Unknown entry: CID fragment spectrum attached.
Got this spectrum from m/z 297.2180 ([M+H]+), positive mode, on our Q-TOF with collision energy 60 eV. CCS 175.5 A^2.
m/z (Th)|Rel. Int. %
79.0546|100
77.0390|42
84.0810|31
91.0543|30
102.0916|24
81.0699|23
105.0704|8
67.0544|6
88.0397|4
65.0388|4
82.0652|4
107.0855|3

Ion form [M+H]+; neutral M computed as 297.2180 - 1.0073 = 296.2107.
Elemental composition C16H28N2O3 (+2.5 ppm, RDBE 4), picked from 11 formulas within 10 ppm.
Observed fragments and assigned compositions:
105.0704 C8H9+, loss of C8H20N2O3
102.0916 C5H12NO+, loss of C11H17NO2
91.0543 C7H7+, loss of C9H22N2O3
88.0397 C3H6NO2+, loss of C13H23NO
84.0810 C5H10N+, loss of C11H19NO3
81.0699 C6H9+, loss of C10H20N2O3
79.0546 C6H7+, loss of C10H22N2O3
77.0390 C6H5+, loss of C10H24N2O3
67.0544 C5H7+, loss of C11H22N2O3
Matched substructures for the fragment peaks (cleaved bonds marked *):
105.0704 *C1CC(*)C12CCCC2
102.0916 *N(CCO)C1CC1
88.0397 *C(=O)N(*)CCO
84.0810 *CCN(*)C1CC1
Spectrum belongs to 3-cyclopropyl-1-{3-ethoxyspiro[3.4]octan-1-yl}-3-(2-hydroxyethyl)urea (C16H28N2O3); structure given as CCOC1CC(NC(=O)N(CCO)C2CC2)C12CCCC2.
